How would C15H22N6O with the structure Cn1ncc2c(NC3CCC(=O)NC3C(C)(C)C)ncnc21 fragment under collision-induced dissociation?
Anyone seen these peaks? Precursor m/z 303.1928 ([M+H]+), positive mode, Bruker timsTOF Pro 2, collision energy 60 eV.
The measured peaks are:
major (30-100%): 133.0515,150.0786
moderate (5-30%): 188.0937,84.0451,98.0606,123.0672
minor (0-5%): 108.0562,96.0814
